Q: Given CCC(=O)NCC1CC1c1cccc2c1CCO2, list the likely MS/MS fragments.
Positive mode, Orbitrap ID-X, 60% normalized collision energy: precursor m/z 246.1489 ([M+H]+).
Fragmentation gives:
strong: 105.0699; 117.0699; 130.0778; 131.0492; 133.0649; 144.0571; 145.0649; 158.0728; 173.0965. medium: 57.0334; 115.0542; 129.0700.
